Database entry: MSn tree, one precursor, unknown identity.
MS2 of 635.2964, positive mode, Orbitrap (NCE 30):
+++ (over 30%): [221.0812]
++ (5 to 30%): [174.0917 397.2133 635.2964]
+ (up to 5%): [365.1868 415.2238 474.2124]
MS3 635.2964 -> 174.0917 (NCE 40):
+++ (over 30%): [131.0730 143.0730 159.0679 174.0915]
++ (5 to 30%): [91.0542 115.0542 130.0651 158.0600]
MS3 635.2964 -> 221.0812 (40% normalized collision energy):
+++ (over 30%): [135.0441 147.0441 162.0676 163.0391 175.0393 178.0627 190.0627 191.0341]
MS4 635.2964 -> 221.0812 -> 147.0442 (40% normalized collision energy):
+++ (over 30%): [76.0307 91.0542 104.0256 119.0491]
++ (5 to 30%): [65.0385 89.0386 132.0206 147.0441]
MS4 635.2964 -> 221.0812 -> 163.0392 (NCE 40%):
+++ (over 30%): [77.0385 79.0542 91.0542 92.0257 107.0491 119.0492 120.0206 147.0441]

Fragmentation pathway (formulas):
C35H43N2O9+ -(C24H31NO8)-> C11H12NO+
C35H43N2O9+ -(C23H30N2O5)-> C12H13O4+ -(C3H6O2)-> C9H7O2+
C35H43N2O9+ -(C23H30N2O5)-> C12H13O4+ -(C3H6O)-> C9H7O3+
Which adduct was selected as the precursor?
[M+H]+
From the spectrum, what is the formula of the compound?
C35H42N2O9
What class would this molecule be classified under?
Alkaloids and derivatives > Yohimbine alkaloids
Which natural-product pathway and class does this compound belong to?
Alkaloids > Tryptophan alkaloids > Yohimbine-like alkaloids
Compound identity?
rescinnamine
Which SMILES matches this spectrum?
COC(=O)C1C2CC3c4[nH]c5cc(OC)ccc5c4CCN3CC2CC(OC(=O)C=Cc2cc(OC)c(OC)c(OC)c2)C1OC
Known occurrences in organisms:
Rauvolfia serpentina, Vinca major, Rauvolfia mannii and others
